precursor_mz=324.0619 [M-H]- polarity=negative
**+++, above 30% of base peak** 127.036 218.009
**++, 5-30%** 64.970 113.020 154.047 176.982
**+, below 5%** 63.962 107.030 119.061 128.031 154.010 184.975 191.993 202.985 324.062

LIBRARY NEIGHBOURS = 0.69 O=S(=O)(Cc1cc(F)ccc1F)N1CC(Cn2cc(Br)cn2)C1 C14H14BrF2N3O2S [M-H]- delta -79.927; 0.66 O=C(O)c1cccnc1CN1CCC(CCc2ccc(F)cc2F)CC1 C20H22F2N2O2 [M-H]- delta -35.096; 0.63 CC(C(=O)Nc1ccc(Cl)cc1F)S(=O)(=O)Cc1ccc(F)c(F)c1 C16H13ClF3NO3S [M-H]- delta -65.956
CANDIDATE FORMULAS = C9H14ClF2N7S (+1.2 ppm), C14H13F2N3O2S (-1.5 ppm), C15H17FNO2PS (-3.0 ppm), C9H16F5N3S2 (-4.3 ppm); 34 CHNOPSFCl formulas within 5 ppm
FORMULA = C14H13F2N3O2S
SMILES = O=S(=O)(NC1CN(c2ccccn2)C1)c1cc(F)cc(F)c1
INSTRUMENT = Orbitrap ID-X
COLLISION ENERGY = NCE 45
